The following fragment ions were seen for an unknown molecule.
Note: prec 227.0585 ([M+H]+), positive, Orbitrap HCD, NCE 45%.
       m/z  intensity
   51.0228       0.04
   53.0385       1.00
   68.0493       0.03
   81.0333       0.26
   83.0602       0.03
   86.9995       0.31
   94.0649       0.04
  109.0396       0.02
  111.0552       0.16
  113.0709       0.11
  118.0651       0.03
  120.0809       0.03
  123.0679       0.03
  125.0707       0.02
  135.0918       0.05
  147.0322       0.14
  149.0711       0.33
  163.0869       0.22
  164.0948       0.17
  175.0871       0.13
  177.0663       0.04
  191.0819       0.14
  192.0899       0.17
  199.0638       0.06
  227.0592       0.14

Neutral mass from [M+H]+: 227.0585 - 1.0073 = 226.0512 Da.
Formula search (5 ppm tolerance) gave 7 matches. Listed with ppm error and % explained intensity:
C5H8F2N4O4 -0.6 ppm, 64%
C10H11ClN2O2 +1.4 ppm, 100%
C9H11N2O3P +2.2 ppm, 88%
Annotation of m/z 192.0899 as C10H12N2O2+ requires C10H11ClN2O2; C9H11N2O3P cannot supply it.
The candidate C10H11ClN2O2 wins on explained fragment intensity; error +1.4 ppm, RDBE 6.
Fragment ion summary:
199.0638 C9H12ClN2O+, loss of carbon monoxide (CO)
192.0899 C10H12N2O2+, loss of a chlorine radical (Cl)
191.0819 C10H11N2O2+, loss of hydrogen chloride (ClH)
175.0871 C10H11N2O+, loss of ClHO
164.0948 C9H12N2O+, loss of CClO
163.0869 C9H11N2O+, loss of CHClO
149.0711 C8H9N2O+, loss of C2H3ClO
Compound: Monochlorobimane. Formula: C10H11ClN2O2. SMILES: Cc1c(C)n2c(CCl)c(C)c(=O)n2c1=O.
Other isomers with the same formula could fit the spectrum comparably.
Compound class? Pyrazolopyrazoles
